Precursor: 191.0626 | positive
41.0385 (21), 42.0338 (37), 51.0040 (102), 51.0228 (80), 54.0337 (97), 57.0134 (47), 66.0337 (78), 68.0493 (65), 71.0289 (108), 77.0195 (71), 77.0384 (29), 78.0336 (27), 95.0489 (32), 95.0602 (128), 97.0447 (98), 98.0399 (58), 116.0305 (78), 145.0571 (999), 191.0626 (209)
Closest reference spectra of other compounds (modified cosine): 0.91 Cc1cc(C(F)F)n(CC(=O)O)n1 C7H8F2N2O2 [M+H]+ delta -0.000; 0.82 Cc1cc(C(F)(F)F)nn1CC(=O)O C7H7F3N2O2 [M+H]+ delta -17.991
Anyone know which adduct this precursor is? [M+H]+
What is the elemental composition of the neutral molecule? C7H8F2N2O2
Proposed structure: Cc1cc(C(F)F)nn1CC(=O)O
Instrument: Orbitrap ID-X, MSn scans merged into one pseudo-MS2
Energy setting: NCE 20/30/40/60 merged
